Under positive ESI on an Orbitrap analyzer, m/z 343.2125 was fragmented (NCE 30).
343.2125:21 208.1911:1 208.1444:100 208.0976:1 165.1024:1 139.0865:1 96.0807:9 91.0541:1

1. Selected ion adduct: [M+H]+
2. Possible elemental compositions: C9H24F2N10O2 (+0.1 ppm), C15H31FO7 (-0.5 ppm), C19H26N4O2 (-1.0 ppm), C10H28FN8O2P (-1.4 ppm), C18H30O6 (+2.9 ppm); 18 CHNOPSFCl formulas within 5 ppm
3. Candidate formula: C19H26N4O2
4. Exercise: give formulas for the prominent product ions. 208.1444 C11H18N3O+; 96.0807 C6H10N+
5. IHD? 9
6. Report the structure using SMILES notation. CC(C)c1nnc(C2CCN(CC(=O)NCc3ccccc3)CC2)o1
